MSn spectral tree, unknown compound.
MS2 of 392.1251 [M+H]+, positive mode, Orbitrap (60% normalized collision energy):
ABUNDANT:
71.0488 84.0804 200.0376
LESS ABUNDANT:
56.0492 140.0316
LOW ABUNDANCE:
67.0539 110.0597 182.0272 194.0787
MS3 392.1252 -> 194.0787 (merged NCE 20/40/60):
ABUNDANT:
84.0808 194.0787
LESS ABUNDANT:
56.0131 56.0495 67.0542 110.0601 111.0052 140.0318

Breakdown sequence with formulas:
C16H21F3N3O3S+ -(C8H10N2O2S)-> C8H11F3NO+
Formula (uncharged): C16H20F3N3O3S. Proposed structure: O=C(NC1CCN(C(=O)CC(F)(F)F)CC1)c1csc(C2CCCO2)n1.
